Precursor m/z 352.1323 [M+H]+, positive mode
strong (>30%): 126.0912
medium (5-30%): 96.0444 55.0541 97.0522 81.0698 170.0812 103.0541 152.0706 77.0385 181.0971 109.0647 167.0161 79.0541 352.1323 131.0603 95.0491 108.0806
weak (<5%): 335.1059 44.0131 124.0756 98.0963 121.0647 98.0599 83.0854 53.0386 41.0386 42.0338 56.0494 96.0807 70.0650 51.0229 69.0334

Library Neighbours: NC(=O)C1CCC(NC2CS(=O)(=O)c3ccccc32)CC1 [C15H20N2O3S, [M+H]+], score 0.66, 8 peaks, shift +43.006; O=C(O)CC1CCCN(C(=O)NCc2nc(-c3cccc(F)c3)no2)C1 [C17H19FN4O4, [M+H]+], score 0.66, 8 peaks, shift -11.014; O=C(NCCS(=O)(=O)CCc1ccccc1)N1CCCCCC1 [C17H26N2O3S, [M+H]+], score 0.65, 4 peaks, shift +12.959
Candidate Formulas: C16H21N3O4S (-0.7 ppm), C11H24F2NO7P (-2.3 ppm), C13H19F2N3O6 (+2.4 ppm), C9H24ClFN5O4P (+3.4 ppm), C8H20ClF2N7O4 (+4.8 ppm); 40 CHNOPSFCl formulas within 5 ppm
Formula: C16H21N3O4S
Class: Benzenoids > Benzene and substituted derivatives > Benzenesulfonamides
Smiles: CCC1=C(C)CN(C(=O)NCCc2ccc(S(N)(=O)=O)cc2)C1=O
Instrument: Orbitrap ID-X, MSn scans merged into one pseudo-MS2
Collision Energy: NCE 20/30/40/60 merged
